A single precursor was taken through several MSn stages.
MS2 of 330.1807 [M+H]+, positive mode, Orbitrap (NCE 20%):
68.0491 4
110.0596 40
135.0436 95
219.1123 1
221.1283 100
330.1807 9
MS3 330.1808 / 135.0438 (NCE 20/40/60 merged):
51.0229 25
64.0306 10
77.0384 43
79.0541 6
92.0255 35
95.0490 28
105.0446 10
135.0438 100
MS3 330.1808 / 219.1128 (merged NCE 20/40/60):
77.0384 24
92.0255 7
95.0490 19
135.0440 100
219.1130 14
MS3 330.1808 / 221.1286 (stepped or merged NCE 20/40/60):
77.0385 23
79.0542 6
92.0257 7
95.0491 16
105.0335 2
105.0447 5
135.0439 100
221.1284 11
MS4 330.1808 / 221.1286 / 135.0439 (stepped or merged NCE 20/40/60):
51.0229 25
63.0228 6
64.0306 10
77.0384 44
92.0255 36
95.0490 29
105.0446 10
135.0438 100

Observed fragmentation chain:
C18H24N3O3+, minus C10H17N3O gives C8H7O2+
C18H24N3O3+, minus C6H9NO gives C12H15N2O2+
C18H24N3O3+, minus C6H7NO gives C12H17N2O2+, minus C4H10N2 gives C8H7O2+
1. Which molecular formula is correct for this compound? C18H23N3O3
2. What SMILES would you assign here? C(c1c(C)noc1C)N1CCN(C(=O)c2ccccc2OC)CC1
